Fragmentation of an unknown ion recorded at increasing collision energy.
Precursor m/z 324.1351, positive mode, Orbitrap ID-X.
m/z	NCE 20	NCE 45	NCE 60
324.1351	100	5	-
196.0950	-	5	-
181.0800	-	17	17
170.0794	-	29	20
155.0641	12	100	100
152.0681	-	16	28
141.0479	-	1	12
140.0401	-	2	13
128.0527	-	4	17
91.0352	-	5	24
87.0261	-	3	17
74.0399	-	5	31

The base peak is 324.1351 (C13H21F3N3OS+) when the collision energy is low and 155.0641 (C7H11N2S+) when it is high.
Adduct	[M+H]+
Formula	C13H20F3N3OS
Smiles	CCc1cnc(N2CCN(CC(C)(O)C(F)(F)F)CC2)s1
